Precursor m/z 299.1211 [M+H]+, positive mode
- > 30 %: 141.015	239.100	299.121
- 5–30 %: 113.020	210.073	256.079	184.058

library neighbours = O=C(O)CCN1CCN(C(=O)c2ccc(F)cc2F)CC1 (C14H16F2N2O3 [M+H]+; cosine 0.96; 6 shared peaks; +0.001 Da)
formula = C14H16F2N2O3
fragments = 256.079 C12H12F2NO3+, 239.100 C12H13F2N2O+, 210.073 C11H10F2NO+, 141.015 C7H3F2O+, 113.020 C6H3F2+
neutral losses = C2H4O2 (acetic acid) to 239.100
smiles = O=C(O)CCN1CCN(C(=O)c2c(F)cccc2F)CC1
instrument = Bruker timsTOF Pro 2
collision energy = stepped 20/40/60 eV
ccs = 168.1
